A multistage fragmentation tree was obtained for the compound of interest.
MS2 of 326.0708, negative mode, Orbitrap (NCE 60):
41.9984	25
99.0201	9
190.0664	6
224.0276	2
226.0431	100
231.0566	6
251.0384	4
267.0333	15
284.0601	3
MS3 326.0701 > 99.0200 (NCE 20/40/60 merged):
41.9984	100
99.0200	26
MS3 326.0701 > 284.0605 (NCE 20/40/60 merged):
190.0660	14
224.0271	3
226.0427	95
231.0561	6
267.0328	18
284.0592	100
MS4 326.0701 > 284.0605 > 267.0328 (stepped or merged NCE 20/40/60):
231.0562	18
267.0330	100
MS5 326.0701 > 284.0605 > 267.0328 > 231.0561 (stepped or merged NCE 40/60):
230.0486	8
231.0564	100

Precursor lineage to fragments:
C17H13ClN3O2- -(C14H10ClN)-> C3H3N2O2-
C17H13ClN3O2- -(C2H2O)-> C15H11ClN3O- -(H3N)-> C15H8ClN2O- -(ClH)-> C15H7N2O-
1. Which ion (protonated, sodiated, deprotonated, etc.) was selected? [M-H]-
2. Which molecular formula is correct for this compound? C17H14ClN3O2
3. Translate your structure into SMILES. CC(=O)NNC(=O)c1[nH]c2ccc(Cl)cc2c1-c1ccccc1
